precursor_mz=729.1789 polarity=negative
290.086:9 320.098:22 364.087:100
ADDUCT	[2M-H]-
NEUTRAL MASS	365.0933
FORMULA	C17H19NO6S
FRAGMENTS	364.087 C17H18NO6S-; 290.086 C15H16NO3S-
RDBE	9
SMILES	COc1cc(S(=O)(=O)N(C)c2cccc(C)c2)cc(C(=O)O)c1OC
NAME	2,3-dimethoxy-5-[methyl(3-methylphenyl)sulfamoyl]benzoic acid
INSTRUMENT	Bruker timsTOF Pro 2
COLLISION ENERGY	20 eV
CCS	250.9
